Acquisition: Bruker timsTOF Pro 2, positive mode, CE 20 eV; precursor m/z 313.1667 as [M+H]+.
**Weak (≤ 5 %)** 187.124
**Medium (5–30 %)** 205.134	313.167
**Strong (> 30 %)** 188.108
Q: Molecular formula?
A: C17H20N4O2
Q: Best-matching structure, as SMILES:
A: O=C(Cc1ccn[nH]1)NC(CN1CCCC1=O)c1ccccc1
